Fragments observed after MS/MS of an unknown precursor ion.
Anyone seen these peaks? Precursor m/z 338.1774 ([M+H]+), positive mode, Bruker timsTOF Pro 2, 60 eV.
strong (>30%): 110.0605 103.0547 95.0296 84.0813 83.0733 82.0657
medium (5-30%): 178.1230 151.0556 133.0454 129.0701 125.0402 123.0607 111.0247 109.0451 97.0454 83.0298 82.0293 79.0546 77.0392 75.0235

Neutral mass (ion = [M+H]+): 338.1774 - 1.0073 = 337.1701 Da.
Within 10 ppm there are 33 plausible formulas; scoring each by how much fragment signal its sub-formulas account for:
C18H24FNO4 +3.5 ppm, 100%
C16H21F2N5O -3.8 ppm, 100%
C18H25ClFN3 -5.9 ppm, 91%
Fragment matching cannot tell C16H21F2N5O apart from C18H24FNO4; the correct formula is C18H24FNO4 (+3.5 ppm, RDBE 7).
MS2 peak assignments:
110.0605 C6H8NO+, loss of C12H17FO3
103.0547 C8H7+, loss of C10H18FNO4
95.0296 C6H4F+, loss of C12H21NO4
84.0813 C5H10N+, loss of C13H15FO4
82.0657 C5H8N+, loss of C13H17FO4
Product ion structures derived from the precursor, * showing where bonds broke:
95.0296 *c1ccc(F)cc1
84.0813 *CC1CCCN1*
82.0657 *CC1CCCN1*
Identified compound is 1-[(2S)-2-[(4-fluorophenoxy)methyl]pyrrolidin-1-yl]-2-(4-hydroxyoxan-4-yl)ethan-1-one; C18H24FNO4; O=C(CC1(O)CCOCC1)N1CCCC1COc1ccc(F)cc1
